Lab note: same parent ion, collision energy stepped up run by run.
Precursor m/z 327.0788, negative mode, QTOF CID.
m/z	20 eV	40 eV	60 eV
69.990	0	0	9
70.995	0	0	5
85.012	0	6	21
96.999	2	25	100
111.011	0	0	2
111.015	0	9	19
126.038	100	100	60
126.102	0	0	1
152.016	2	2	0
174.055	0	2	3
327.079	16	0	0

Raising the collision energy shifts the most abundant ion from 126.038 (C6H8NS-) to 96.999 (C4H3NS-).
PRECURSOR_TYPE:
[M-H]-
Fragmentation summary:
126.038 C6H8NS-; 96.999 C4H3NS-
What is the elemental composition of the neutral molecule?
C15H15F3N2OS
2D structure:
CCc1csc(CC(=O)Nc2ccc(C)c(C(F)(F)F)c2)n1
